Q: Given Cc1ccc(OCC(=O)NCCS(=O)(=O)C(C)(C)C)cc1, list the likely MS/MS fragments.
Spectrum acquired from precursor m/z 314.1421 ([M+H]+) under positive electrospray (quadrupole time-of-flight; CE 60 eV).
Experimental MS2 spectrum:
s, > 30 %	91.0544 [C7H7+]
m, 5–30 %	77.0390 [C6H5+]; 93.0699 [C7H9+]; 121.0654 [C8H9O+]
w, ≤ 5 %	65.0383 [C5H5+]; 86.0060; 105.0695 [C8H9+]; 160.0757 [C10H10NO+]
